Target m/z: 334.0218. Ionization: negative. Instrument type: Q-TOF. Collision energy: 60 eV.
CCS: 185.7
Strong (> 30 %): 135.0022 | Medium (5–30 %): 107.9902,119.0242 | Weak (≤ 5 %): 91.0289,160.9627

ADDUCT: [M-H]-
NEUTRAL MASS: 335.0295
CANDIDATE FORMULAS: C15H11ClFN3OS (-1.4 ppm), C18H10ClN3S (+2.0 ppm), C10H14ClN5O2S2 (+4.0 ppm), C15H8ClF2N3O2 (+5.3 ppm), C9H15F2NO6S2 (-5.4 ppm); 95 CHNOPSFCl formulas within 10 ppm
FORMULA: C15H11ClFN3OS
PRECURSOR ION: C15H10ClFN3OS-
FRAGMENTS: 135.0022 C6H3N2S-; 107.9902 C5H2NS-
SMILES: C(#N)c1ccnc(SC(C)C(=O)Nc2cc(Cl)ccc2F)c1
